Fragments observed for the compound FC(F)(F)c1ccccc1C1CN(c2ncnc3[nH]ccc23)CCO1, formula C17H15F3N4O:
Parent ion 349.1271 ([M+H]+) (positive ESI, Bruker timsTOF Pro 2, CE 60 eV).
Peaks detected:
93.0447 57
107.0483 31
108.0566 22
117.0452 24
118.0403 79
120.0560 44
134.0719 69
147.0672 100
CCS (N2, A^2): 176.9
